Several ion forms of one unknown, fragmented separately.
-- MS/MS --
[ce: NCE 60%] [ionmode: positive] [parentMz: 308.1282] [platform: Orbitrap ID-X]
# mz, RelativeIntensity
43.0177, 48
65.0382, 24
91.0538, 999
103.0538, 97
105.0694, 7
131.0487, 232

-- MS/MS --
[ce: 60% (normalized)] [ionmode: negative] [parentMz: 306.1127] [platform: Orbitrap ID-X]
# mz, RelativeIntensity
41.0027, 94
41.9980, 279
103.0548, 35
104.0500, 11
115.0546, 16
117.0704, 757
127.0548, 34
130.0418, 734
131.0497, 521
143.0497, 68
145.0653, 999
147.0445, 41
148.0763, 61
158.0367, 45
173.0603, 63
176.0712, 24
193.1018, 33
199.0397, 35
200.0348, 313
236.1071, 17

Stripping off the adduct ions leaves 307.1209 from 308.1282 as [M+H]+, 307.1200 from 306.1127 as [M-H]-.
{"formula": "C19H17NO3", "fragments": "from the [M+H]+ precursor, 131.0487 C9H7O+; 103.0538 C8H7+; 91.0538 C7H7+; 43.0177 C2H3O+", "smiles": "CC(=O)C1=C(O)C(=O)N(Cc2ccccc2)C1c1ccccc1"}
